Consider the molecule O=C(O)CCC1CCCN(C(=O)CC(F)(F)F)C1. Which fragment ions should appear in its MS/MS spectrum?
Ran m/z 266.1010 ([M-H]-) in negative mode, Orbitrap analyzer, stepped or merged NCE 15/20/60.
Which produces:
large at m/z 246.0942 / 206.0816 / 138.0919 / 86.9883 / 226.0879.
medium at m/z 162.0918 / 156.1024 / 180.1024 / 108.9902.
small at m/z 134.0970 / 41.9981 / 70.0293 / 266.1005 / 82.0657 / 136.0762.
